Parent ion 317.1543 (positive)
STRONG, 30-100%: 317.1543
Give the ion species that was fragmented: [M+H]+. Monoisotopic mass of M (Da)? 316.1470. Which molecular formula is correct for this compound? C15H20N6S. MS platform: Orbitrap ID-X. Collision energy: NCE 20%.
